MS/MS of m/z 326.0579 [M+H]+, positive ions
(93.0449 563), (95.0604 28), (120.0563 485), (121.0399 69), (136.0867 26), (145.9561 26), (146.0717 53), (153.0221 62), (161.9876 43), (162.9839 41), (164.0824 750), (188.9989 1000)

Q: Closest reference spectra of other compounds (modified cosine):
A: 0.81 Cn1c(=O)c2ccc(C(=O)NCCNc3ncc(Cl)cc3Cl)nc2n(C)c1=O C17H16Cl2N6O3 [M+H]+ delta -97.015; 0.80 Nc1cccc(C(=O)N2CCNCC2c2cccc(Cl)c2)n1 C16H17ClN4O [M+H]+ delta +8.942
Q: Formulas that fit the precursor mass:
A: C11H18Cl2N3O2P (-2.3 ppm), C13H13Cl2N5O (+2.8 ppm), C19H7N3O3 (+5.8 ppm), C16H8F5NO (-6.1 ppm), C10H13ClFN3O6 (+9.0 ppm); 85 CHNOPSFCl formulas within 10 ppm
Q: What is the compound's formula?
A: C13H13Cl2N5O
Q: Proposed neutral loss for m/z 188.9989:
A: C6H7N3O
Q: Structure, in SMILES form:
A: C(=O)(NCCNc1ncc(Cl)cc1Cl)c1ccnc(C)n1
Q: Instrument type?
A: Bruker timsTOF Pro 2
Q: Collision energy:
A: 40 eV
Q: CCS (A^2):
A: 173.9
